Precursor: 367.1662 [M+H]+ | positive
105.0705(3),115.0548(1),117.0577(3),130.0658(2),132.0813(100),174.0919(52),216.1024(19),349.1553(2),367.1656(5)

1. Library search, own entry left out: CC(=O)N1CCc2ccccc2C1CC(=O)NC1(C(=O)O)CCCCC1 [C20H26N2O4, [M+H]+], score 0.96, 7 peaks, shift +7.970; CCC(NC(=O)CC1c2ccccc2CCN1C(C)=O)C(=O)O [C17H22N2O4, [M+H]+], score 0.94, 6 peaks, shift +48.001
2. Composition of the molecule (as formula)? C21H22N2O4
3. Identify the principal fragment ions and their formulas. 216.1024 C13H14NO2+, 174.0919 C11H12NO+, 132.0813 C9H10N+, 105.0705 C8H9+
4. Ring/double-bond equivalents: 12
5. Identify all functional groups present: carboxylic acid, amide, benzene ring
6. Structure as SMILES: CC(=O)N1CCc2ccccc2C1CC(=O)NCc1cccc(C(=O)O)c1
7. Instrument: Bruker timsTOF Pro 2
8. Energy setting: stepped 20/40/60 eV
9. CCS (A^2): 182.7
